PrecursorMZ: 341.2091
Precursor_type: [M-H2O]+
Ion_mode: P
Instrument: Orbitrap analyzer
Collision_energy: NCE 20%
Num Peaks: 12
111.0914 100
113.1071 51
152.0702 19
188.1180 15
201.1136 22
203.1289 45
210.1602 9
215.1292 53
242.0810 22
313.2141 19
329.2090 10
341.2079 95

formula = C20H29N3O3
smiles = CC(Cc1cccc2c1cnn2C1CCCCO1)NC(=O)OC(C)(C)C
